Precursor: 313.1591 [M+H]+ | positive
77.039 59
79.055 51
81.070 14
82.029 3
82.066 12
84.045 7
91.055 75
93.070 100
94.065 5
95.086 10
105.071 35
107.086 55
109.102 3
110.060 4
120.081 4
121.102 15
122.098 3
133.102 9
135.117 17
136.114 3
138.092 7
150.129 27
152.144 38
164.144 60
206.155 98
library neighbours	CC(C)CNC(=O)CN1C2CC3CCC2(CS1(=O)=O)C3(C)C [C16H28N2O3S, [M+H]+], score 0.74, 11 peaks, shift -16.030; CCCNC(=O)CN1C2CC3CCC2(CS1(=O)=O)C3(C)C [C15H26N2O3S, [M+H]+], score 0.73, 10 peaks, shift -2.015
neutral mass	312.1508
formula	C15H24N2O3S
fragments	206.155 C13H20NO+; 164.144 C11H18N+; 152.144 C10H18N+; 107.086 C8H11+; 93.070 C7H9+; 91.055 C7H7+; 79.055 C6H7+; 77.039 C6H5+
smiles	CC12CN(C(=O)C3CN(S(C)(=O)=O)C3)CC1C1CCC2C1
name	rac-(1R,2R,6S,7S)-4-(1-methanesulfonylazetidine-3-carbonyl)-2-methyl-4-azatricyclo[5.2.1.0,2,6]decane
instrument	Bruker timsTOF Pro 2
collision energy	60 eV
ccs	170.7
